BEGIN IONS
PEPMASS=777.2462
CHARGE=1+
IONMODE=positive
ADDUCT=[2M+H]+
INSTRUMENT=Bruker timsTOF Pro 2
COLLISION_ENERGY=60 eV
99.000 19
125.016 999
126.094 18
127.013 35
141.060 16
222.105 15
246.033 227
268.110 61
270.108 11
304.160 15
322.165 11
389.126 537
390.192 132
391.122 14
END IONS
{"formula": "C20H21ClN2O4", "smiles": "CC1CCC(C(=O)O)CN1C(=O)c1ccc(=O)n(Cc2ccccc2Cl)c1"}
